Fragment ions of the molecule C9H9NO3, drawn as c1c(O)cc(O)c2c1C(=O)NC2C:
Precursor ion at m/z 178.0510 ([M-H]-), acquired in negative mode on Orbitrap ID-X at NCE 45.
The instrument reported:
**DOMINANT** 162.0197 [C8H4NO3-], 163.0275 [C8H5NO3-]
**INTERMEDIATE** 41.9982 [CNO-], 91.0551 [C7H7-], 134.0608 [C8H8NO-], 136.0164 [C7H4O3-], 136.0402 [C7H6NO2-], 178.0509 [C9H8NO3-]
